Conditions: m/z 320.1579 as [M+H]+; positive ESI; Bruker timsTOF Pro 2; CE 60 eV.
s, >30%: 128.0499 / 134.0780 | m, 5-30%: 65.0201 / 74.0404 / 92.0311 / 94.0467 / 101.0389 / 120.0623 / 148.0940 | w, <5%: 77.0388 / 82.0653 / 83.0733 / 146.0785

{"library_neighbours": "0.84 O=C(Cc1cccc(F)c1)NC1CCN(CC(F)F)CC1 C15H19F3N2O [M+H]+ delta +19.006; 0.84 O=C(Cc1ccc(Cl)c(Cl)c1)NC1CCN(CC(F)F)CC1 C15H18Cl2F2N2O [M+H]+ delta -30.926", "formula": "C17H19F2N3O", "fragments": "134.0780 C6H10F2N+, 128.0499 C9H6N+, 94.0467 C3H6F2N+", "smiles": "c1cccc2nc(C(=O)NCC3CCCN3CC(F)F)ccc12"}
